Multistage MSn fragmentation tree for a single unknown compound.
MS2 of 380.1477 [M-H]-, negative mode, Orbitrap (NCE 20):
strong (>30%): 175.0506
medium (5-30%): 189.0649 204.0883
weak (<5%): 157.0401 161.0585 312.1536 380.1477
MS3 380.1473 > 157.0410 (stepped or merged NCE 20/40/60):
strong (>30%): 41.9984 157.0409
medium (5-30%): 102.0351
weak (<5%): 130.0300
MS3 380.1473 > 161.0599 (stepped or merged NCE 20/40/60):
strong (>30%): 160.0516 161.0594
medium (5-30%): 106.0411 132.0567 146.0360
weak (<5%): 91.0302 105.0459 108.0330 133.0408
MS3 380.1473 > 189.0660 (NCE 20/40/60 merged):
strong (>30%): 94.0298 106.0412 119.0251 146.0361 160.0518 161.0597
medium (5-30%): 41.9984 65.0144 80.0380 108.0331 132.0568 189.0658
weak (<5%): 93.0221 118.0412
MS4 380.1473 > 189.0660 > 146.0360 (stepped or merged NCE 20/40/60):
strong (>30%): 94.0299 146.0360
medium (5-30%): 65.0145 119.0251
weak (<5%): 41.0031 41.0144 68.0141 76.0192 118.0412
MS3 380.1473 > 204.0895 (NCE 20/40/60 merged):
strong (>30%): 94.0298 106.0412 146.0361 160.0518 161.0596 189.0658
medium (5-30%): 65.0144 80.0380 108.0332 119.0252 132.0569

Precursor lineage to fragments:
C18H18N7O3- -(C9H13N5O2)-> C9H5N2O-
C18H18N7O3- -(C9H8N2O2)-> C9H10N5O-
- Which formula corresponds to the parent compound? C18H19N7O3
- SMILES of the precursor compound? c1(-n2nnnc2C)cc(NC(=O)NCc2cccc(C(N)=O)c2)ccc1OC
